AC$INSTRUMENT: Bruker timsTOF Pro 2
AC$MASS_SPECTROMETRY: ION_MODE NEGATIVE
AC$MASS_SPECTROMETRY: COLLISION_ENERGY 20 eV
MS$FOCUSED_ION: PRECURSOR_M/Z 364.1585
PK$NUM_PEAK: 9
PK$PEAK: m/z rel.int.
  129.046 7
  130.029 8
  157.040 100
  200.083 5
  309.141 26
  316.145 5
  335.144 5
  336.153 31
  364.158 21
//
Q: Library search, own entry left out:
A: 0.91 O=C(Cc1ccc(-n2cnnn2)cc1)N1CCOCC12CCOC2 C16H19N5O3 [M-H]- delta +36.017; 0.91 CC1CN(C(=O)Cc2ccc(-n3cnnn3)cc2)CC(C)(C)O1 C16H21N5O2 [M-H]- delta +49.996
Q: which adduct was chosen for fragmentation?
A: [M-H]-
Q: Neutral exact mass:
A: 365.1652
Q: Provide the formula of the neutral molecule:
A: C20H20FN5O
Q: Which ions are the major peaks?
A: 130.029 C8H4NO-
Q: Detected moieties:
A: amide, benzene ring, pyrrolidine, aryl fluoride
Q: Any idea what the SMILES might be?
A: CC1(c2cccc(F)c2)CCN(C(=O)Cc2ccc(-n3cnnn3)cc2)C1
